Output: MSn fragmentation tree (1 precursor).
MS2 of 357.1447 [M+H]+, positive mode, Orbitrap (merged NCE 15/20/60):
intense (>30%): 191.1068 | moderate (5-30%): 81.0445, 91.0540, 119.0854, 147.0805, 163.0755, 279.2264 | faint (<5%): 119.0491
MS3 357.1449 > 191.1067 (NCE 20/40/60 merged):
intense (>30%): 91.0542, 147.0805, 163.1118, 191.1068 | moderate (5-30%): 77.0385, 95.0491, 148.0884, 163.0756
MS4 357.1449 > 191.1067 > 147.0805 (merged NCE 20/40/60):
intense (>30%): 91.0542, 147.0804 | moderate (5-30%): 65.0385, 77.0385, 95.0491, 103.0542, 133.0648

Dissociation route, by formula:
C19H21N2O5+ -(C7H6N2O3)-> C12H15O2+ -(C2H4O)-> C10H11O+
Give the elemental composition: C19H20N2O5
SMILES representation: CCOc1cc2c(cc1CNC(=O)c1cccc(C(=O)O)n1)OC(C)C2
